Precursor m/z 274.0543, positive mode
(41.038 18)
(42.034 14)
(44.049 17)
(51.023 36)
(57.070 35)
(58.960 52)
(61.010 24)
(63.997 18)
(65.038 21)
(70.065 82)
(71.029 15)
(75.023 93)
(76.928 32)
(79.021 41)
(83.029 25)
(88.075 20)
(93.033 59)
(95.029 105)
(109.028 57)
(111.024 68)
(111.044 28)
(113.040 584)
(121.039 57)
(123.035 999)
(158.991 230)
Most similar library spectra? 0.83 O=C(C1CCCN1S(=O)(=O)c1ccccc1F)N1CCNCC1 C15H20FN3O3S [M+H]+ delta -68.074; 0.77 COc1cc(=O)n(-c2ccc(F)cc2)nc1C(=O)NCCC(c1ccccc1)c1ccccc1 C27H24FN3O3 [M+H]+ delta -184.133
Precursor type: [M+H]+
Based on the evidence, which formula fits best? C11H12FNO4S
Detected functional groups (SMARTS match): carboxylic acid, sulfonamide, benzene ring, pyrrolidine, aryl fluoride
Top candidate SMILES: O=C(O)C1CCCN1S(=O)(=O)c1ccccc1F
Instrument: Orbitrap ID-X
Collision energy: NCE 60%
